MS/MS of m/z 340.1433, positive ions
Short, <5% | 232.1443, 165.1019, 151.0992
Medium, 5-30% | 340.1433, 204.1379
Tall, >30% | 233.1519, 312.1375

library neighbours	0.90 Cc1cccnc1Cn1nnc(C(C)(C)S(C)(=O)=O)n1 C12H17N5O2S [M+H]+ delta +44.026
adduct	[M+H]+
neutral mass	339.1365
formula	C14H21N5O3S
smiles	COc1c(C)cnc(Cn2nnc(C(C)(C)S(C)(=O)=O)n2)c1C
instrument	Orbitrap ID-X
collision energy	NCE 15%
